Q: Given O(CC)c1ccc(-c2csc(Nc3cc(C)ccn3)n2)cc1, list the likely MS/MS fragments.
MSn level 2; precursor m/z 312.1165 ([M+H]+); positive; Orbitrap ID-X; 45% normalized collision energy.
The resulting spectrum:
166.0320	100
312.1163	60	C17H18N3OS+
283.0773	44	C15H13N3OS+
194.0632	41
284.0852	22	C15H14N3OS+
255.0823	16
151.0210	14
179.0524	13
